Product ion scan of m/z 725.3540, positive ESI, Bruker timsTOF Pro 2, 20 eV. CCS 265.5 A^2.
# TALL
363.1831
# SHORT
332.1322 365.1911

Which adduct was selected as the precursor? [2M+H]+. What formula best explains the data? C21H22N4O2. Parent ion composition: C42H45N8O4+. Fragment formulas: 363.1831 C21H23N4O2+.
